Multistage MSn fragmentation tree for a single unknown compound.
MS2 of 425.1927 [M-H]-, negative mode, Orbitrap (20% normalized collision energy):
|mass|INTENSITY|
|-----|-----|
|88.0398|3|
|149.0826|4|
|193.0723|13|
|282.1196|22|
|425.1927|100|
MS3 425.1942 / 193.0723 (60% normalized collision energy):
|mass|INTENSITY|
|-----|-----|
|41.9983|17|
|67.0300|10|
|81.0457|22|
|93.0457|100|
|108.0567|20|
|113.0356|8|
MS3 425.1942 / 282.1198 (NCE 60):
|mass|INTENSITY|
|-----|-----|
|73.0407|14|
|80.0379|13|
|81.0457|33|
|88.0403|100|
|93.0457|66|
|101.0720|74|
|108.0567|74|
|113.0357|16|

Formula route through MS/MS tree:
C21H25N6O4-, minus C13H16N2O2 gives C8H9N4O2-
C21H25N6O4-, minus C10H9N gives C11H16N5O4-
1. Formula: C21H26N6O4
2. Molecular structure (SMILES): Cc1[nH]c2ccccc2c1CC(NC(=O)C(N)Cc1cnc[nH]1)C(=O)NC(C)C(=O)O
3. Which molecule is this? His-[D-2-ME-Trp]-Ala
